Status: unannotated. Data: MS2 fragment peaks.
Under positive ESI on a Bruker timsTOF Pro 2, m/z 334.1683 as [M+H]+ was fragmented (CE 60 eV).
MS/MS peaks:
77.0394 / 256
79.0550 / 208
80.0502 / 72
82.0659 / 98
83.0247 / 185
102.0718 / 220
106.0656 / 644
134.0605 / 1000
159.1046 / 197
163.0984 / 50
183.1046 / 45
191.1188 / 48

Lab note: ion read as [M+H]+, so M = 334.1683 - 1.0073 = 333.1610 Da.
Accurate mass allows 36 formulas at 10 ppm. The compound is C16H20FN5O2 (+2.8 ppm, 9 rings plus double bonds).
Consistent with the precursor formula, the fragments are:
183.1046 C8H12FN4+, loss of C8H9NO2
159.1046 C6H12FN4+, loss of C10H9NO2
134.0605 C8H8NO+, loss of C8H13FN4O
106.0656 C7H8N+, loss of C9H13FN4O2
102.0718 C5H9FN+, loss of C11H12N4O2
82.0659 C5H8N+, loss of C11H13FN4O2
Fragment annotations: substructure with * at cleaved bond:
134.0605 *C(=O)Cc1ccc(C)nc1
106.0656 *Cc1ccc(C)nc1
102.0718 *CC1CC(F)CN1*
Everything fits Cc1ccc(CC(=O)NCC2CC(F)CN2c2nnc(C)o2)cn1, a C16H20FN5O2 molecule.
